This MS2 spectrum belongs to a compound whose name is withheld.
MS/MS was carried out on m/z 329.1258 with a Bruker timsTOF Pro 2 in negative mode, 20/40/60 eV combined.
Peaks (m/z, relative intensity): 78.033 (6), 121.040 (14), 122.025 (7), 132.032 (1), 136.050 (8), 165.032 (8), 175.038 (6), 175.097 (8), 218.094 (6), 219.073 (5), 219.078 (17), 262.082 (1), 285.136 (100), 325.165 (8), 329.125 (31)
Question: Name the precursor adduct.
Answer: [M-H]-
Question: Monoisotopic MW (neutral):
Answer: 330.1328
Question: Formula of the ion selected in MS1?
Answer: C16H17N4O4-
Question: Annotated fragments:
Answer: 285.136 C15H17N4O2-; 165.032 C7H5N2O3-; 122.025 C6H4NO2-; 121.040 C6H5N2O-; 78.033 C5H4N-
Question: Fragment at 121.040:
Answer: C6H5N2O-
Question: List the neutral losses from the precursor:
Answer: CO2 (carbon dioxide) to 285.136
Question: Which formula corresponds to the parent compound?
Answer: C16H18N4O4
Question: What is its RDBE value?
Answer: 10
Question: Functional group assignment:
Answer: carboxylic acid, amide, pyridine
Question: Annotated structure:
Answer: CCc1n[nH]c(=O)c(CNC(=O)c2cccc(C(=O)O)n2)c1CC
